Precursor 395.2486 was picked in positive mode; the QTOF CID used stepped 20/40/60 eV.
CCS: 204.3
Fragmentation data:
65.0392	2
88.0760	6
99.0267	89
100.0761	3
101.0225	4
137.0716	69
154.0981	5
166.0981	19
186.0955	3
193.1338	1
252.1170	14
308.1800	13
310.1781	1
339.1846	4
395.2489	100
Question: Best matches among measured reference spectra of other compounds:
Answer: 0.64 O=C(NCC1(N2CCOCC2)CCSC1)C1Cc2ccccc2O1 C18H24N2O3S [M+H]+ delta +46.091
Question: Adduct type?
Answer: [M+H]+
Question: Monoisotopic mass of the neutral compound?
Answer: 394.2402
Question: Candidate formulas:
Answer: C18H28F2N8 (+2.1 ppm), C20H34N4O2S (+2.7 ppm), C12H30F4N8O2 (-3.7 ppm), C19H36ClFN2O3 (+3.7 ppm), C17H36Cl2N6 (+8.8 ppm); 43 CHNOPSFCl formulas within 10 ppm
Question: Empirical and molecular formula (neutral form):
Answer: C20H34N4O2S
Question: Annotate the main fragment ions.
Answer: 339.1846 C16H27N4O2S+; 308.1800 C16H26N3OS+; 252.1170 C12H18N3OS+; 166.0981 C8H12N3O+; 154.0981 C7H12N3O+; 137.0716 C7H9N2O+; 99.0267 C5H7S+; 88.0760 C4H10NO+
Question: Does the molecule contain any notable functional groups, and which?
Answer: amide, tertiary amine, thioether, morpholine, pyrazole
Question: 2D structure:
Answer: CC(C)c1cc(C(=O)NCC2(N3CCOCC3)CCSC2)nn1C(C)(C)C
Question: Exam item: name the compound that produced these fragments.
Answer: 1-tert-butyl-N-{[3-(morpholin-4-yl)thiolan-3-yl]methyl}-5-(propan-2-yl)-1H-pyrazole-3-carboxamide
